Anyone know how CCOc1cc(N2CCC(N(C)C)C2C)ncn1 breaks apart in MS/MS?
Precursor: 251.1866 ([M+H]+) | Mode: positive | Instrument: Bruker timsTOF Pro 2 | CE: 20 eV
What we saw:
large [over 30%]: m/z 251.1873 [C13H23N4O+] 206.1294 [C11H16N3O+]
medium [5 to 30%]: m/z 178.0982 [C9H12N3O+] 223.1561 [C11H19N4O+] 180.1146 [C9H14N3O+]
small [up to 5%]: m/z 112.1124 [C7H14N+] 152.0828 [C7H10N3O+] 84.0808 [C5H10N+]
